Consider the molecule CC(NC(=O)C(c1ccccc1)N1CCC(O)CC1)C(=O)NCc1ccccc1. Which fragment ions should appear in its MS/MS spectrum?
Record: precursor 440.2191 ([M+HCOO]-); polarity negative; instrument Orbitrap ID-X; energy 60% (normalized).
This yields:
# mz  RA  annotation
41.998  28  CNO-
44.998  100
177.103  38  C10H13N2O-
203.082  21  C11H11N2O2-
